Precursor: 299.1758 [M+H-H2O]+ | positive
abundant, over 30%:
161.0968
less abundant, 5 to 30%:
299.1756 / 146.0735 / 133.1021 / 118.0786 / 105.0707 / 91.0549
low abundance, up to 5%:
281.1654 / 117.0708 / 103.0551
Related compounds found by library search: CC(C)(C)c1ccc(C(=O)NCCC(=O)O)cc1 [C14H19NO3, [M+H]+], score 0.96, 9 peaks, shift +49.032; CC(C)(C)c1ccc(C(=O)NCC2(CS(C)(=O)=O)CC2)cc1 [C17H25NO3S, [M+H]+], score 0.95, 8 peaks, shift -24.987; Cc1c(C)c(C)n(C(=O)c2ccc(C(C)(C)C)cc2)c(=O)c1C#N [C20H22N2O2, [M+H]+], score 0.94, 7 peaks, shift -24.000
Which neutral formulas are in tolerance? C18H24N2O3 (+1.3 ppm), C8H25FN8O2S (-4.5 ppm), C13H24F4N2O2 (+5.4 ppm); 24 CHNOPSFCl formulas within 10 ppm
Suggest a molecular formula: C18H24N2O3
What's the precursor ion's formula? C18H23N2O2+
Which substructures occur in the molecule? amide, alcohol, benzene ring, alkyne
SMILES: C#CCC(CO)NC(=O)CNC(=O)c1ccc(C(C)(C)C)cc1
Instrument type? Bruker timsTOF Pro 2
Collision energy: stepped 20/40/60 eV
Collision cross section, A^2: 180.7
